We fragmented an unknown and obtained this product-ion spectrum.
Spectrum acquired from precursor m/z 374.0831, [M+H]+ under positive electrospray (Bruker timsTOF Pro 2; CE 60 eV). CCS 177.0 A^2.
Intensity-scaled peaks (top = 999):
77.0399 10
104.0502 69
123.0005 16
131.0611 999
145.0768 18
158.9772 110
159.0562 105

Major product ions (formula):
159.0562 C9H7N2O+; 158.9772 C7H5Cl2+; 131.0611 C8H7N2+
Label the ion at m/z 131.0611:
C8H7N2+
Neutral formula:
C19H17Cl2N3O
Proposed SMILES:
O=C(Cc1c[nH]c2ncccc12)N(Cc1ccc(Cl)c(Cl)c1)C1CC1
